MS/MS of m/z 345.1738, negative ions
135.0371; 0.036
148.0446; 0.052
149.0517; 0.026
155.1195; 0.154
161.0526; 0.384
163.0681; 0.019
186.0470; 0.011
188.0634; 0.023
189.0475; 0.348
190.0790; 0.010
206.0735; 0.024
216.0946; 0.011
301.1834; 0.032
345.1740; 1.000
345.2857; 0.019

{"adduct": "[M-H]-", "candidate_formulas": "C13H26F4N4S (-1.0 ppm), C18H23FN4O2 (+1.7 ppm), C21H30S2 (+6.3 ppm), C15H24F6N2 (-9.5 ppm); 46 CHNOPSFCl formulas within 10 ppm", "formula": "C18H23FN4O2", "smiles": "CC(C)(C)C1CC(NC(=O)CCc2nc3c(F)cccc3[nH]2)C(=O)N1", "instrument": "Bruker timsTOF Pro 2", "collision_energy": "stepped 20/40/60 eV", "ccs": "180.0"}
